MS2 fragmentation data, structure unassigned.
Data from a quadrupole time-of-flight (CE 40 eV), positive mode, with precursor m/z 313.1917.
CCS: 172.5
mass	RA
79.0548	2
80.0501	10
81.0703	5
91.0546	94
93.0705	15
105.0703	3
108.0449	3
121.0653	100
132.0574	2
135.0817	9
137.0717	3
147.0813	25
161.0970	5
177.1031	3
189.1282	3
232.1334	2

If [M+H]+ is correct, the neutral compound is 313.1917 - 1.0073 = 312.1844 Da.
At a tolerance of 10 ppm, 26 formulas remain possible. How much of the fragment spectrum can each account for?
C16H25FN2O3 -1.6 ppm, 96%
C19H24N2O2 +2.1 ppm, 96%
C12H21FN8O +7.0 ppm, 97%
Parsimony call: C19H24N2O2 (+2.1 ppm, RDBE 9) beats C12H21FN8O, which covers the fragments equally but needs more heteroatom kinds.
Formulas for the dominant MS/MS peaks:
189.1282 C13H17O+, loss of C6H8N2O
161.0970 C11H13O+, loss of C8H12N2O
147.0813 C10H11O+, loss of C9H14N2O
135.0817 C9H11O+, loss of C10H14N2O
121.0653 C8H9O+, loss of C11H16N2O
93.0705 C7H9+, loss of C12H16N2O2
91.0546 C7H7+, loss of C12H18N2O2; benzyl/tropylium
81.0703 C6H9+, loss of C13H16N2O2
80.0501 C5H6N+, loss of C14H19NO2
Substructure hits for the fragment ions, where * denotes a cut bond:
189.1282 *CCCC(C*)Cc1ccccc1OC
135.0817 *C(*)Cc1ccccc1OC
121.0653 *Cc1ccccc1OC
93.0705 *Cc1ccccc1*
Pretty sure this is 1-{3-[(2-methoxyphenyl)methyl]piperidine-1-carbonyl}cyclobutane-1-carbonitrile, C19H24N2O2, SMILES C(#N)C1(C(=O)N2CCCC(Cc3ccccc3OC)C2)CCC1.
